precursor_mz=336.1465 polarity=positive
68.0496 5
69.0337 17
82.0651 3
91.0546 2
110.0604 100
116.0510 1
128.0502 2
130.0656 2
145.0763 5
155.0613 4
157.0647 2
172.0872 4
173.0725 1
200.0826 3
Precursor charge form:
[M+H]+
What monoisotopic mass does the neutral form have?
335.1382
Formulas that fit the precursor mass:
C8H24ClFN7O2P (-2.8 ppm), C18H17N5O2 (+3.0 ppm), C13H15F2N9 (-7.8 ppm); 47 CHNOPSFCl formulas within 10 ppm
Which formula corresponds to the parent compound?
C18H17N5O2
For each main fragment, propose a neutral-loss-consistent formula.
110.0604 C6H8NO+, 82.0651 C5H8N+, 68.0496 C4H6N+
Give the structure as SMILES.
Cc1ccccc1-n1ncc2c(=O)n(Cc3nc(C)c(C)o3)cnc21
Instrument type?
Bruker timsTOF Pro 2
CE:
60 eV
Collision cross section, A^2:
185.0
